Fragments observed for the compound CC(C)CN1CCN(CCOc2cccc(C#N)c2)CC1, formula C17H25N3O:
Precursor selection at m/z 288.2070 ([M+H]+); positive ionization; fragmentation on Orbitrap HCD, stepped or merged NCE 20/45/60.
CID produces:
288.2075 999
99.0915 122
189.1023 109
232.1446 107
57.0697 100
70.0649 98
100.1119 87
44.0494 85
56.0493 76
85.0758 56
84.0806 44
86.0837 35
